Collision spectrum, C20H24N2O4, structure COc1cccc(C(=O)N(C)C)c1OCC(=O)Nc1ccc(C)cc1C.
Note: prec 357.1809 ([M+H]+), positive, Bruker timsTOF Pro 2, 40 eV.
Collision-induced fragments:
strong (>30%): 134.0970 [C9H12N+] 151.0398 [C8H7O3+]
medium (5-30%): 160.0765 [C10H10NO+] 162.0924 [C10H12NO+] 284.1296 [C17H18NO3+]
weak (<5%): 105.0708 [C8H9+] 107.0859 [C8H11+] 147.0686 [C9H9NO+] 208.0985 [C11H14NO3+]
Ion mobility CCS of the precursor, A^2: 182.3
